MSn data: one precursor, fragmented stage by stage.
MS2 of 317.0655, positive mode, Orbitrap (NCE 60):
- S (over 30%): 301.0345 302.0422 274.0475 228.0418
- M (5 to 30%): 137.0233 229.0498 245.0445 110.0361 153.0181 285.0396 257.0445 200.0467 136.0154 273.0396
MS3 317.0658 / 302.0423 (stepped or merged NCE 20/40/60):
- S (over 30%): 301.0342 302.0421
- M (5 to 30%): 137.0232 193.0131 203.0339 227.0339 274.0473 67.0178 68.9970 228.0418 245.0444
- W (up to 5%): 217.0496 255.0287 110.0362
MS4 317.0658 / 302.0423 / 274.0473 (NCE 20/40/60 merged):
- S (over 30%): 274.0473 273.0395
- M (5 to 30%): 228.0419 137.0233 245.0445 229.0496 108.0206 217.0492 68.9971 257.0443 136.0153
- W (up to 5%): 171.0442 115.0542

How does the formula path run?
C16H13O7+, minus CH3 gives C15H10O7+, minus CO gives C14H10O6+
{"adduct": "[M+H]+", "formula": "C16H12O7", "name": "Azaleatin", "smiles": "COc1cc(O)cc2oc(-c3ccc(O)c(O)c3)c(O)c(=O)c12", "reported_from": "Rhododendron luteum, Rhododendron dauricum, Carya illinoinensis, Rhododendron zoelleri, among others"}
